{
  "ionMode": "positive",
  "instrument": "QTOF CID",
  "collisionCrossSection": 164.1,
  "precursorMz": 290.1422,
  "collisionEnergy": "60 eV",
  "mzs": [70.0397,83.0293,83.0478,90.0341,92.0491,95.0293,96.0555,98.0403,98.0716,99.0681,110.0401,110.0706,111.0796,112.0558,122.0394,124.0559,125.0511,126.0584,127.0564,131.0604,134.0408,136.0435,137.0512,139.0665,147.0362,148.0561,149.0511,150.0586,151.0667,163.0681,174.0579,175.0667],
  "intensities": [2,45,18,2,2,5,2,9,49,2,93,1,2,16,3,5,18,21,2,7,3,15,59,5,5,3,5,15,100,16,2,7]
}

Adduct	[M+H]+
Formula	C14H16FN5O
Name	5-[(5-ethyl-1H-1,2,4-triazol-3-yl)methyl]-8-fluoro-2,3,4,5-tetrahydro-1H-1,5-benzodiazepin-2-one
Smiles	CCc1nc(CN2CCC(=O)Nc3cc(F)ccc32)n[nH]1
